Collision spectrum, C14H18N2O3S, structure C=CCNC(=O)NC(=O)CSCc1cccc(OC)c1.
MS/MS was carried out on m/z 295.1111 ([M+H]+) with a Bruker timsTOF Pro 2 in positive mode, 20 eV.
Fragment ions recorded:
121.065	100 C8H9O+
167.054	19 C9H11OS+
195.048	13 C10H11O2S+
212.075	4 C10H14NO2S+
